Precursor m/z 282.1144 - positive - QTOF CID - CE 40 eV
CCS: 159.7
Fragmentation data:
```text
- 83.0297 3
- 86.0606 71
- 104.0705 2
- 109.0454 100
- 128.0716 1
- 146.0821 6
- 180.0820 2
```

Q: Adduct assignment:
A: [M+H]+
Q: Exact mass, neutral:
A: 281.1063
Q: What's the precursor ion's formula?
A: C14H17FNO4+
Q: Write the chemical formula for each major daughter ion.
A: 146.0821 C6H12NO3+, 109.0454 C7H6F+, 86.0606 C4H8NO+
Q: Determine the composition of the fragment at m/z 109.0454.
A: C7H6F+
Q: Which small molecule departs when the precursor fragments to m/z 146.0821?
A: C8H5FO
Q: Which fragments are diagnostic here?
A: 109.0454 = fluorobenzyl
Q: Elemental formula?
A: C14H16FNO4
Q: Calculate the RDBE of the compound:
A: 7
Q: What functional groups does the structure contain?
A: carboxylic acid; amide; benzene ring; morpholine; aryl fluoride
Q: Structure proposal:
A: O=C(O)CC1COCCN1C(=O)Cc1cccc(F)c1
